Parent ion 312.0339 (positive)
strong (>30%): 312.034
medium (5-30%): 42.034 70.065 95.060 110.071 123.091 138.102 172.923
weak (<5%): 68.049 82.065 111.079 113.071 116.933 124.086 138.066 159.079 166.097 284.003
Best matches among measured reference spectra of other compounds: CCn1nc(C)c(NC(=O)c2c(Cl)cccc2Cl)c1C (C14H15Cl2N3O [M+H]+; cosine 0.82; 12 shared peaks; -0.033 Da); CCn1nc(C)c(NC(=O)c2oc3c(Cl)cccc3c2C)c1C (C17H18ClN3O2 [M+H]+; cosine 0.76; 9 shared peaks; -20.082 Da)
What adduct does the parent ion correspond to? [M+H]+
Molecular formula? C12H14BrN3O2
Write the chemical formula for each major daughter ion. 172.923 C5H2BrO2+, 138.102 C7H12N3+, 123.091 C7H11N2+, 110.071 C5H8N3+, 95.060 C5H7N2+
Structure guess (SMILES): CCn1nc(C)c(NC(=O)c2ccc(Br)o2)c1C
MS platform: Orbitrap ID-X, MSn scans merged into one pseudo-MS2
Energy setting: NCE 15/20/40/45/60 merged
